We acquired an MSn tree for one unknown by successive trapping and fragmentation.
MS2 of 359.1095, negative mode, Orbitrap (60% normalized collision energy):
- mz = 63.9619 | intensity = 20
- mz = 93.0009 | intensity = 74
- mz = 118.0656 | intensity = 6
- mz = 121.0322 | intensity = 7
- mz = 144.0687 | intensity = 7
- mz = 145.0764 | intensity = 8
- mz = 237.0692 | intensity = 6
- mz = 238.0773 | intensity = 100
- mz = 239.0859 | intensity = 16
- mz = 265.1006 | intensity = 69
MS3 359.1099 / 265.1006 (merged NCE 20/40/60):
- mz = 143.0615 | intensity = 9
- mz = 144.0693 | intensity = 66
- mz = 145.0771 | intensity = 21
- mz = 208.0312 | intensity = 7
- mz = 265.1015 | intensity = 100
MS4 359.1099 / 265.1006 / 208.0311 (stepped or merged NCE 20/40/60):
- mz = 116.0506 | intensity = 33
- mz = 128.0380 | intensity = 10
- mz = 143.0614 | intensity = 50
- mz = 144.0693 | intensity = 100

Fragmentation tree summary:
C15H23N2O4S2-, minus C2H6O2S gives C13H17N2O2S-, minus C4H9 gives C9H8N2O2S-
Q: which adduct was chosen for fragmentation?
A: [M-H]-
Q: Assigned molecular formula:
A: C15H24N2O4S2
Q: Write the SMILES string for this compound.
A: C1Cc2ccc(NS(=O)(=O)CC(C)C)cc2CN1S(=O)(=O)CC
